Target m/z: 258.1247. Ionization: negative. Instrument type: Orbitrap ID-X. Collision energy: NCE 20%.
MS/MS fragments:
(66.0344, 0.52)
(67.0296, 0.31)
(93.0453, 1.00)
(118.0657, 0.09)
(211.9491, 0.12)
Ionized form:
[M-H]-
MolecularFormula:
C14H17N3O2
What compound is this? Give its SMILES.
CN(CCn1cccn1)C(C(=O)O)c1ccccc1
